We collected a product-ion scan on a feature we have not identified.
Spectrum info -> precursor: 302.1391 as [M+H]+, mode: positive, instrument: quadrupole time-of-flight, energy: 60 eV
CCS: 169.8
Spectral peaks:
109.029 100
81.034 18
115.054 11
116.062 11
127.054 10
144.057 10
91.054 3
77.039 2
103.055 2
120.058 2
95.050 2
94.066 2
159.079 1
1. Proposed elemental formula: C17H19NO4
2. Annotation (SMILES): COc1cccc(C2CC(O)CN2C(=O)c2coc(C)c2)c1
